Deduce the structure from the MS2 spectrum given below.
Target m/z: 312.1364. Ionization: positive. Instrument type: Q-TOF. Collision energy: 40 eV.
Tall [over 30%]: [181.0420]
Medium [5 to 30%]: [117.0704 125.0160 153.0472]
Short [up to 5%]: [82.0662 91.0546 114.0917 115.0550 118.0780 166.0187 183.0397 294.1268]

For [M+H]+ the neutral molecule weighs 312.1364 - 1.0073 = 311.1291.
36 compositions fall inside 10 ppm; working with C16H22ClNO3 (+1.0 ppm; RDBE 6).
How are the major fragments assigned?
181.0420 C10H10ClO+, loss of C6H13NO2
166.0187 C9H7ClO+, loss of C7H16NO2
153.0472 C9H10Cl+, loss of C7H13NO3
125.0160 C7H6Cl+, loss of C9H17NO3; chlorobenzyl
117.0704 C9H9+, loss of C7H14ClNO3
115.0550 C9H7+, loss of C7H16ClNO3
Proposed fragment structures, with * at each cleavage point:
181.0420 *C(=O)c1ccc(C(C)C)c(Cl)c1
153.0472 *c1ccc(C(C)C)c(Cl)c1
117.0704 *c1ccc(C(C)C)c(*)c1
115.0550 *c1ccc(C(C)C)c(*)c1
Formula C16H22ClNO3 - structure COC1CC(CO)N(C(=O)c2ccc(C(C)C)c(Cl)c2)C1.
